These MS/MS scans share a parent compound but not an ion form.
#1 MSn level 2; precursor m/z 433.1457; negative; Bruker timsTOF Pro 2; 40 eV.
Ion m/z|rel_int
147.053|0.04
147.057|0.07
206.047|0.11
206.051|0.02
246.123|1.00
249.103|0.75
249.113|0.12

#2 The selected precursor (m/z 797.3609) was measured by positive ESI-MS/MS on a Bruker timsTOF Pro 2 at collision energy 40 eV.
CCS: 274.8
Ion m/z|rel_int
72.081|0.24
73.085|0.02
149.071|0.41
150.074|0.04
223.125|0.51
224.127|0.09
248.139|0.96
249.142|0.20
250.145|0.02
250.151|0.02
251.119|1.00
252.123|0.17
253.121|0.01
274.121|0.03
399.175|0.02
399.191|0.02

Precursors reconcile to 398.1763 from 433.1457 as [M+Cl]-; 398.1768 from 797.3609 as [2M+H]+.
Formula: C21H23FN4O3
Fragments: from the [2M+H]+ precursor, 251.119 C13H16FN2O2+, 248.139 C13H18N3O2+, 149.071 C8H9N2O+, 72.081 C4H10N+
Smiles: c1cc(NC(=O)C(CCC)NC(=O)NCc2ccc(F)cc2)cc2nc(C)oc12
